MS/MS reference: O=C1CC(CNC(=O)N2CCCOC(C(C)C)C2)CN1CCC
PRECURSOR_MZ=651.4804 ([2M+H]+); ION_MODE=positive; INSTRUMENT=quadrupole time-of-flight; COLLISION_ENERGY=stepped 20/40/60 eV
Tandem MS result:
major [30-100%]: 144.1392 [C8H18NO+]	326.2450 [C17H32N3O3+] | moderate [5-30%]: 170.1182 [C9H16NO2+] | minor [0-5%]: 86.0609 [C4H8NO+]	157.1342 [C8H17N2O+]	183.1135 [C9H15N2O2+]
CCS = 254.4
